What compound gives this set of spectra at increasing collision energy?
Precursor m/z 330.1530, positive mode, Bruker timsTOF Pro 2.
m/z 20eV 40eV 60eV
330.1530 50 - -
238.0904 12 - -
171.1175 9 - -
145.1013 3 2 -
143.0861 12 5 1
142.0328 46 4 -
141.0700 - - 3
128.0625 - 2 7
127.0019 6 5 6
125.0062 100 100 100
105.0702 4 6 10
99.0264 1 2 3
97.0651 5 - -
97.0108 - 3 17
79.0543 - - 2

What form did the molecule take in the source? [M+H]+
Which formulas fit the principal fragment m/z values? 238.0904 C12H16NO2S+, 143.0861 C11H11+, 142.0328 C6H8NOS+, 125.0062 C6H5OS+, 105.0702 C8H9+, 97.0108 C5H5S+
Empirical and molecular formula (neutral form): C19H23NO2S
Predicted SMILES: c1cccc(C)c1C1(CNC(=O)c2ccc(C)s2)CCOCC1
